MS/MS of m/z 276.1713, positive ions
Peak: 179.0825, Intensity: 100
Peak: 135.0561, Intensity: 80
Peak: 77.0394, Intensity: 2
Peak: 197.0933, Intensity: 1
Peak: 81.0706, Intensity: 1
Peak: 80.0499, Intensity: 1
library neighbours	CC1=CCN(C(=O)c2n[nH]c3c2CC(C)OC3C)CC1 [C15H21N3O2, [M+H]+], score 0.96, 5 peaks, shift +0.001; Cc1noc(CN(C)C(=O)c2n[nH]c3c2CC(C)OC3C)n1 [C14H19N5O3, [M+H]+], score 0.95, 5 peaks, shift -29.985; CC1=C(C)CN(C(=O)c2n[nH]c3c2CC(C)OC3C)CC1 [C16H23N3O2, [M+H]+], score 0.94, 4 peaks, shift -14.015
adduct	[M+H]+
formula	C15H21N3O2
smiles	CC1=CCCN(C(=O)c2n[nH]c3c2CC(C)OC3C)C1
name	rac-1-[(5R,7S)-5,7-dimethyl-1H,4H,5H,7H-pyrano[3,4-c]pyrazole-3-carbonyl]-5-methyl-1,2,3,6-tetrahydropyridine
instrument	Bruker timsTOF Pro 2
collision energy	40 eV
ccs	165.2
